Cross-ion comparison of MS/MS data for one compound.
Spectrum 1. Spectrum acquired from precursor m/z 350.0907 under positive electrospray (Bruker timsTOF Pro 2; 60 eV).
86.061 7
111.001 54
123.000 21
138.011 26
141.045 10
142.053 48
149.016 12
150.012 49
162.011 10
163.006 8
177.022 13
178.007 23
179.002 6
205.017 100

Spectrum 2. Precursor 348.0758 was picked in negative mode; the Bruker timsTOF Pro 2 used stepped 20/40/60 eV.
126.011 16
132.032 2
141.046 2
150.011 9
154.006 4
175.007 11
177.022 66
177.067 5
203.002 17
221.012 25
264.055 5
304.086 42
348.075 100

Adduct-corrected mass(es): 349.0834 from 350.0907 as [M+H]+, 349.0831 from 348.0758 as [M-H]-.
1. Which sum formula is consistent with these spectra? C16H16ClN3O4
2. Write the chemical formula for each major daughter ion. from the [M+H]+ precursor, 205.017 C10H6ClN2O+, 177.022 C9H6ClN2+, 162.011 C9H5ClN+, 142.053 C9H6N2+, 111.001 C6H4Cl+
3. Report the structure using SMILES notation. n1(-c2cccc(Cl)c2)cc(C(=O)N2CCOC(CC(=O)O)C2)cn1
4. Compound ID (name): 2-{4-[1-(3-chlorophenyl)-1H-pyrazole-4-carbonyl]morpholin-2-yl}acetic acid
